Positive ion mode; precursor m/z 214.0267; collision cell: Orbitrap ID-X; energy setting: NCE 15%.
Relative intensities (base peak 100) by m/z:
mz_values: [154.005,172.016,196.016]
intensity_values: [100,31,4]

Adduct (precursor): [M+H]+. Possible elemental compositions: C9H8ClNO3 (+0.7 ppm), C5H9FNO5P (-3.8 ppm), C4H9Cl2N5O (+4.7 ppm); 9 CHNOPSFCl formulas within 5 ppm. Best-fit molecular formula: C9H8ClNO3. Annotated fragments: 196.016 C9H7ClNO2+; 172.016 C7H7ClNO2+; 154.005 C7H5ClNO+. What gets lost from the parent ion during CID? H2O (water) to 196.016; C2H2O (ketene) to 172.016. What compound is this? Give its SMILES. Clc1cccc(C(=O)O)c1NC(C)=O.
